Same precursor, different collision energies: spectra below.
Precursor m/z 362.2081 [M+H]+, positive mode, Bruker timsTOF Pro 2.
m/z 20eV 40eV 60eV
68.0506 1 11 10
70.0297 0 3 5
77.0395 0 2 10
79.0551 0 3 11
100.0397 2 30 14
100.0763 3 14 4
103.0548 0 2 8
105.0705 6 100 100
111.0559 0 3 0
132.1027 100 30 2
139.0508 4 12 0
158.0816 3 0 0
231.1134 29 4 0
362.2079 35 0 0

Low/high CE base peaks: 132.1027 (C6H14NO2+) / 105.0705 (C8H9+).
Fragments: 231.1134 C13H15N2O2+, 139.0508 C6H7N2O2+, 132.1027 C6H14NO2+, 105.0705 C8H9+, 100.0763 C5H10NO+, 100.0397 C4H6NO2+, 79.0551 C6H7+, 68.0506 C4H6N+
Formula: C19H27N3O4
Smiles: COC1CN(C(=O)NC2CCN(Cc3ccc(C)cc3)C2=O)CC1OC
